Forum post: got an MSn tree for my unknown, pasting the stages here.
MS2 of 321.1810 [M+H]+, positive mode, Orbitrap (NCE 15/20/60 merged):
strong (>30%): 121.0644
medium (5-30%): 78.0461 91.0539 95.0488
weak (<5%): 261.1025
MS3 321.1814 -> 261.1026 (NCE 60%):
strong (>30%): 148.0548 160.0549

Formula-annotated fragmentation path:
C17H25N2O4+ -(H12O3)-> C17H13N2O+
Question: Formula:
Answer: C17H24N2O4
Question: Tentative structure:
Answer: COc1ccc(COCC(=O)N2CCCC2C(=O)N(C)C)cc1
